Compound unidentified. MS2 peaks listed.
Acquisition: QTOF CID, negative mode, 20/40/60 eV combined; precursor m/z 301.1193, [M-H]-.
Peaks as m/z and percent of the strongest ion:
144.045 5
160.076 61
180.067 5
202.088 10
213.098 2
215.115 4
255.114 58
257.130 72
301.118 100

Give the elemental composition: C16H18N2O4. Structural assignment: C1Cc2cc(C(=O)N(CC(=O)O)C3CC3)ccc2N1C(C)=O.
